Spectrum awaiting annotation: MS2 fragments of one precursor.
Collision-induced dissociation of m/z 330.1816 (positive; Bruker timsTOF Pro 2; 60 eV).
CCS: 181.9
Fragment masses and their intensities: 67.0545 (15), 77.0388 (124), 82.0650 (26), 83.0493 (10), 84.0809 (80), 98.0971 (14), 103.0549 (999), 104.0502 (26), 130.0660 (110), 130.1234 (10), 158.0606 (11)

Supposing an [M+H]+ ion, M works out to 330.1816 - 1.0073 = 329.1743 Da.
Of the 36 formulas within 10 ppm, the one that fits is C18H23N3O3 (+1.2 ppm, RDBE 9).
Consistent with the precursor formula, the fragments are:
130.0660 C9H8N+, loss of C9H16N2O3
84.0809 C5H10N+, loss of C13H14N2O3
77.0388 C6H5+, loss of C12H19N3O3; phenyl
So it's CCOCC1CCN(C(=O)NCc2coc(-c3ccccc3)n2)C1, which fits C18H23N3O3.
